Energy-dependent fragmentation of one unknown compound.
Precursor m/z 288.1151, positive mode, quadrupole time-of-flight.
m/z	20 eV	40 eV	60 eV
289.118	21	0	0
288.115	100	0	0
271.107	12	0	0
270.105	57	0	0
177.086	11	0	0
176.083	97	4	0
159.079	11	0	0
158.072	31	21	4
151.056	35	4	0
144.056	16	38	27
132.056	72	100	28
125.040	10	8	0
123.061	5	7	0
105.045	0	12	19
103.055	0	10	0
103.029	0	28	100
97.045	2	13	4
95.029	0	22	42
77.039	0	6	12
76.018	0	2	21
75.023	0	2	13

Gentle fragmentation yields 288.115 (C15H15FN3O2+) as the main ion, while stronger fragmentation makes 103.029 (C6H3N2+) the main ion.
- Give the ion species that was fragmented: [M+H]+
- Give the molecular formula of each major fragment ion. 270.105 C15H13FN3O+; 151.056 C9H8FO+; 144.056 C8H6N3+; 132.056 C7H6N3+; 105.045 C6H5N2+; 103.029 C6H3N2+; 97.045 C6H6F+; 95.029 C6H4F+
- Candidate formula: C15H14FN3O2
- Structure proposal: N#Cc1ccc(NCC(O)COc2ccc(F)cc2)nc1
